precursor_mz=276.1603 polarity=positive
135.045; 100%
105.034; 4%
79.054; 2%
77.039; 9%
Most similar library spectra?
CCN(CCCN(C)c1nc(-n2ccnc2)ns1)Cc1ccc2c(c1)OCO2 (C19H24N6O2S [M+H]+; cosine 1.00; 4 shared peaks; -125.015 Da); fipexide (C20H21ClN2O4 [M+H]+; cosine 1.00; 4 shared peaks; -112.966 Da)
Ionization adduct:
[M+H]+
Formula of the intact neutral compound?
C16H21NO3
What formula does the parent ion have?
C16H22NO3+
Predicted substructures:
secondary amine, benzene ring
Connectivity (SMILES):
CC1(C)C(NCc2ccc3c(c2)OCO3)C2CCOC21
Which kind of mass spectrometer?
Bruker timsTOF Pro 2
Collision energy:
stepped 20/40/60 eV
Collision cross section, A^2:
166.1
